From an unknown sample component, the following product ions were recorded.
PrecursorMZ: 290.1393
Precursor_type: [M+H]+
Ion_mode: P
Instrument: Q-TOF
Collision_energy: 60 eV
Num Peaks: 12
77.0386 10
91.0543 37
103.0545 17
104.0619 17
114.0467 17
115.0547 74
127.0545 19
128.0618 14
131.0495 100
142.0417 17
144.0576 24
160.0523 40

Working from [M+H]+: M = 290.1393 - 1.0073 = 289.1320 Da.
10 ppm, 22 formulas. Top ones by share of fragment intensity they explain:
C7H21FN5O4P +1.7 ppm, 59%
C16H19NO4 +2.1 ppm, 100%
C14H16FN5O -6.4 ppm, 90%
C9H16FN7O3 +7.5 ppm, 55%
C16H20ClN3 -8.8 ppm, 90%
A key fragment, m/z 160.0523, matches C10H8O2+ derived from C16H19NO4 and has no counterpart in C16H20ClN3.
Result: C16H19NO4 explains the most MS/MS signal at +2.1 ppm, RDBE 8.
Diagnostic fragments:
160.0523 C10H8O2+, loss of C6H12NO2
144.0576 C10H8O+, loss of C6H12NO3
131.0495 C9H7O+, loss of C7H13NO3
127.0545 C10H7+, loss of C6H13NO4
115.0547 C9H7+, loss of C7H13NO4
114.0467 C9H6+, loss of C7H14NO4
104.0619 C8H8+, loss of C8H12NO4
103.0545 C8H7+, loss of C8H13NO4
91.0543 C7H7+, loss of C9H13NO4; benzyl/tropylium
Possible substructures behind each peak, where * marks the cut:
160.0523 *Oc1cccc(C2CC2C(*)=O)c1
144.0576 *C(=O)C1CC1c1cccc(*)c1
131.0495 *Oc1cccc(C2CC2*)c1
115.0547 *c1cccc(C2CC2*)c1
Structure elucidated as COc1cccc(C2CC2C(=O)N2CCC(C(=O)O)C2)c1; its formula is C16H19NO4.
